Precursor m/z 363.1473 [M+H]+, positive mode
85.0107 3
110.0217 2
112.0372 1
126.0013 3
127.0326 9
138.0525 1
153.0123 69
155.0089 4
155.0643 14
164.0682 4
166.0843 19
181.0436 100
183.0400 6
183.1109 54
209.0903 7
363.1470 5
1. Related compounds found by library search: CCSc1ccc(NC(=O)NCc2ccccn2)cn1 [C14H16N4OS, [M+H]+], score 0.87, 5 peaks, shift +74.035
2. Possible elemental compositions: C12H22F4N4O2S (+0.2 ppm), C10H16F6N8 (-0.5 ppm), C15H21F3N4OS (+3.3 ppm), C11H21F3N4O6 (-3.6 ppm), C12H25F2N2O6P (-5.0 ppm); 95 CHNOPSFCl formulas within 10 ppm
3. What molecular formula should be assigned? C15H21F3N4OS
4. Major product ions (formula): 209.0903 C8H12F3N2O+, 183.1109 C7H14F3N2+, 181.0436 C8H9N2OS+, 166.0843 C7H11F3N+, 164.0682 C7H9F3N+, 155.0643 C7H11N2S+, 153.0123 C6H5N2OS+, 127.0326 C5H7N2S+
5. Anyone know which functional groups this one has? tertiary amine; urea; pyrrolidine; thiazole; trifluoromethyl
6. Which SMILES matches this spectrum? O=C(NCC1CCN(CC(F)(F)F)C1)Nc1nc(C2CCC2)cs1
7. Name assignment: 1-(4-cyclobutyl-1,3-thiazol-2-yl)-3-{[1-(2,2,2-trifluoroethyl)pyrrolidin-3-yl]methyl}urea
8. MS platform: Bruker timsTOF Pro 2
9. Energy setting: stepped 20/40/60 eV
10. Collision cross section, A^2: 181.5
